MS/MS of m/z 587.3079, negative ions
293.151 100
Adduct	[2M-H]-
Neutral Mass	294.1580
Formula	C15H22N2O4
Fragments	293.151 C15H21N2O4-
Instrument	Bruker timsTOF Pro 2
Collision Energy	20 eV
Ccs	239.4
